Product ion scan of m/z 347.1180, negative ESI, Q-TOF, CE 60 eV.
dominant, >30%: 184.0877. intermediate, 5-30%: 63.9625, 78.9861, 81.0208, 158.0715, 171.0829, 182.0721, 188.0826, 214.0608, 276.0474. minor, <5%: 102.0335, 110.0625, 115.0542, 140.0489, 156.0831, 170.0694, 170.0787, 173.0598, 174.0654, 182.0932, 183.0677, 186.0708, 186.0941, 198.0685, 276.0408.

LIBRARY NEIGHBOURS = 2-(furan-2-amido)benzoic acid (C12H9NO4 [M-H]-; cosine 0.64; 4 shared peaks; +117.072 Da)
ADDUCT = [M-H]-
FORMULA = C16H20N4O3S
GROUPS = amide, sulfone, benzene ring
SMILES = Cc1ccccc1-c1nnc(S(=O)(=O)CC(=O)N(C)C2CC2)n1C
